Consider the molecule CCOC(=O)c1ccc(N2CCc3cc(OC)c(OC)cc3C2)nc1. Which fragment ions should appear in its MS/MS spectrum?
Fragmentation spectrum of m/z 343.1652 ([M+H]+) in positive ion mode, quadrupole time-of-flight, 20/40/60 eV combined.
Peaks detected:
146.0732 106
151.0507 338
162.0684 81
165.0920 115
177.0920 151
179.0827 118
315.1354 95
343.1663 999
